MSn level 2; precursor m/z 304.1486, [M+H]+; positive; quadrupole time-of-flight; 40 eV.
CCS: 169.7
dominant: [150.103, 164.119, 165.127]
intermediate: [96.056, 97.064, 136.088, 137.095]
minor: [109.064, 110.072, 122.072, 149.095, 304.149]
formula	C16H21N3OS
smiles	n1nc2n(c1CSc1ccccc1OC)CC(C)(C)CC2
